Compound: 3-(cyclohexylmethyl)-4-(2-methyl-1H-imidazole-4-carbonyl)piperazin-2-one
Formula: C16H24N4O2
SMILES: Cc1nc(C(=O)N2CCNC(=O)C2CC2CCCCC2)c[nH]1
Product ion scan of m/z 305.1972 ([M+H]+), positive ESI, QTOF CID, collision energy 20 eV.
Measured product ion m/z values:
intense [> 30 %]:
277.203 / 305.198 / 152.082
moderate [5–30 %]:
109.040 / 197.165
faint [≤ 5 %]:
169.170 / 259.192 / 179.154
Ion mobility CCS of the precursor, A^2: 178.9
